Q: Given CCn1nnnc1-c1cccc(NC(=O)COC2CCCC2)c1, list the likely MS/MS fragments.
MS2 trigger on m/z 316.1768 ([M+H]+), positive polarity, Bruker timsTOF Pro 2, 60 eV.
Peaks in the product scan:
|No.|mz|Rel. Int. %|annotation|
|:-:|:-:|:-:|:-:|
|1|131.0610|100||
|2|129.0449|8||
|3|119.0609|58||
|4|104.0501|20|C7H6N+|
|5|102.0338|6|C7H4N+|
|6|93.0575|6|C6H7N+|
|7|92.0499|12|C6H6N+|
|8|77.0387|5|C6H5+|
Collision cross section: 183.1
